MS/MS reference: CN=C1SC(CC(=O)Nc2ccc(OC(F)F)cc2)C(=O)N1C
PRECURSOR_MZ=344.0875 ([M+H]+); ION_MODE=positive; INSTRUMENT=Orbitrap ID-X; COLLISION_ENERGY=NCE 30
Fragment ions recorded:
# Strong, above 30% of base peak
105.0480 [C3H9N2S+]; 157.0429 [C6H9N2OS+]; 185.0379 [C7H9N2O2S+]; 344.0873 [C14H16F2N3O3S+]
# Medium, 5-30%
55.0179 [C3H3O+]; 112.0392 [C5H6NO2+]; 240.0469 [C11H8F2NO3+]
# Weak, below 5%
71.0603 [C3H7N2+]; 74.0058 [C2H4NS+]; 86.0599 [C4H8NO+]; 212.0519 [C10H8F2NO2+]; 253.0785 [C12H11F2N2O2+]
